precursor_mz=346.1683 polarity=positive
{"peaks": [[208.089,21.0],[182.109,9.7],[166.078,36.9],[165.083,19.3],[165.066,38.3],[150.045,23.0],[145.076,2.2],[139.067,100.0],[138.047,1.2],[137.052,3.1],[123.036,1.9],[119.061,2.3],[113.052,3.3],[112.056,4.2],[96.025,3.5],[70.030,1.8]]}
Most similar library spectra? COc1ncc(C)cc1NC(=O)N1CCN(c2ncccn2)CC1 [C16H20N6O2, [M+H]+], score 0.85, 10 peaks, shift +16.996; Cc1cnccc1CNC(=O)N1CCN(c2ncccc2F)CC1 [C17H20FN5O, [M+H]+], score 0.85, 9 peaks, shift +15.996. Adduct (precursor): [M+H]+. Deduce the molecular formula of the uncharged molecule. C17H20FN5O2. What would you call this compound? 4-(3-fluoropyridin-2-yl)-N-(2-methoxy-5-methylpyridin-3-yl)piperazine-1-carboxamide. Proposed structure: COc1ncc(C)cc1NC(=O)N1CCN(c2ncccc2F)CC1. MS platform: Bruker timsTOF Pro 2. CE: 40 eV. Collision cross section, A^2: 172.7.
